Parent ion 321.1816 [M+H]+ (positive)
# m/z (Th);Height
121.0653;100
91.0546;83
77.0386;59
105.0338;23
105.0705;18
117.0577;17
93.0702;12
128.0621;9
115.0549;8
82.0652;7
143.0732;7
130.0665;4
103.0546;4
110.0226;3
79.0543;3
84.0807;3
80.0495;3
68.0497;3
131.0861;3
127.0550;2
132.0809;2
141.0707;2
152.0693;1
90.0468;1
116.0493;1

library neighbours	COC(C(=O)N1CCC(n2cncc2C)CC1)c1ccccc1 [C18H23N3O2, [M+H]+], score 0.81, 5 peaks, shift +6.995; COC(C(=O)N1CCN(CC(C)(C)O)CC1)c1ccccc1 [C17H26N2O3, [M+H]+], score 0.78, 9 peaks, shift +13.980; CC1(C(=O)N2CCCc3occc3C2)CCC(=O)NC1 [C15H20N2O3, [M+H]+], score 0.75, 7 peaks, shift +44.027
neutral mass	320.1736
candidate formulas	C10H24N8O2S (+0.1 ppm), C17H24N2O4 (+2.2 ppm), C15H21FN6O (-5.5 ppm), C18H25FN2S (+6.5 ppm); 27 CHNOPSFCl formulas within 10 ppm
formula	C17H24N2O4
groups	carboxylic acid, amide, methoxy, tertiary amine, benzene ring
smiles	c1cccc(C(OC)C(=O)NC2CC(N(CC)CC(=O)O)C2)c1
name	2-{ethyl[3-(2-methoxy-2-phenylacetamido)cyclobutyl]amino}acetic acid
instrument	Bruker timsTOF Pro 2
collision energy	60 eV
ccs	175.5
